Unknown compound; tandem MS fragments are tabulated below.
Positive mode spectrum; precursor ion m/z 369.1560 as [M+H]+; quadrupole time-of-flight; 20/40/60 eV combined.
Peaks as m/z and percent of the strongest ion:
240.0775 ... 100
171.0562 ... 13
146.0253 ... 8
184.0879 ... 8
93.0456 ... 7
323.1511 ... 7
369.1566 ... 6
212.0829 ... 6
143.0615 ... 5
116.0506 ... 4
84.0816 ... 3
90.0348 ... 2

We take [M+H]+, so the intact neutral weighs 369.1560 - 1.0073 = 368.1487 Da.
Considering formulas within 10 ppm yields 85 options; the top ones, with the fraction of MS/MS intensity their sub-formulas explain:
C19H20N4O4 +0.7 ppm, 100%
C12H20N10O2S -1.1 ppm, 100%
C17H22F2N4OS +1.3 ppm, 100%
C17H25N2O5P -3.8 ppm, 100%
Rather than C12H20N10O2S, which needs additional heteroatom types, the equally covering C19H20N4O4 is selected (+0.7 ppm, RDBE 12).
Breaking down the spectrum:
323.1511 C18H19N4O2+, loss of formic acid (or H2O + CO) (CH2O2)
240.0775 C13H10N3O2+, loss of C6H11NO2
212.0829 C12H10N3O+, loss of C7H11NO3
184.0879 C11H10N3+, loss of C8H11NO4
171.0562 C10H7N2O+, loss of C9H14N2O3
146.0253 C8H4NO2+, loss of C11H17N3O2
143.0615 C9H7N2+, loss of C10H14N2O4
116.0506 C8H6N+, loss of C11H15N3O4
93.0456 C5H5N2+, loss of C14H16N2O4
Fragment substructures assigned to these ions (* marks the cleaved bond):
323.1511 *C1CCCCN1C(=O)c1cccc(NC(=O)c2ccnc(C)n2)c1
240.0775 *C(=O)c1cccc(NC(=O)c2ccnc(C)n2)c1
212.0829 *c1cccc(NC(=O)c2ccnc(C)n2)c1
146.0253 *C(=O)Nc1cccc(C(*)=O)c1
Pretty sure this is 1-[3-(2-methylpyrimidine-4-amido)benzoyl]piperidine-2-carboxylic acid, C19H20N4O4, SMILES Cc1nccc(C(=O)Nc2cccc(C(=O)N3CCCCC3C(=O)O)c2)n1.
Be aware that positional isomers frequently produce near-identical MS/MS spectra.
